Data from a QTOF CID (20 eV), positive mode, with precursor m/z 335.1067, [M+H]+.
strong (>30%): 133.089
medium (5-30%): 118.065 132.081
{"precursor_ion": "C16H19N2O4S+", "fragments": "133.089 C9H11N+, 132.081 C9H10N+, 118.065 C8H8N+", "formula": "C16H18N2O4S", "rdbe": "9", "smiles": "COC(=O)c1cc(S(=O)(=O)N2c3ccccc3CC2C)cn1C"}
